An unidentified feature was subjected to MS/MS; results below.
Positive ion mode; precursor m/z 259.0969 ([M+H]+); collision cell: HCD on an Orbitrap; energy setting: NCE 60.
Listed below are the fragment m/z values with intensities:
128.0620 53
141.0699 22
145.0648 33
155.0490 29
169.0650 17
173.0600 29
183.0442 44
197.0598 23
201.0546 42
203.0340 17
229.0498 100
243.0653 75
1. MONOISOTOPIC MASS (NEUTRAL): 258.0892
2. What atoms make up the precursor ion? C15H15O4+
3. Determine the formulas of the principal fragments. 243.0653 C14H11O4+; 229.0498 C13H9O4+; 201.0546 C12H9O3+; 197.0598 C13H9O2+; 183.0442 C12H7O2+; 173.0600 C11H9O2+; 155.0490 C11H7O+; 128.0620 C10H8+
4. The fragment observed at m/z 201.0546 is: C12H9O3+
5. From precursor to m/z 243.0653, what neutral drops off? CH4
6. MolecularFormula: C15H14O4
7. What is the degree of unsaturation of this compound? 9
8. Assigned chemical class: Phenylpropanoids and polyketides > Coumarins and derivatives > Pyranocoumarins
9. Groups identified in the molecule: methoxy; benzene ring
10. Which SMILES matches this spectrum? COc1c2c(cc3ccc(=O)oc13)C=CC(C)(C)O2
11. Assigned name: Luvangetin
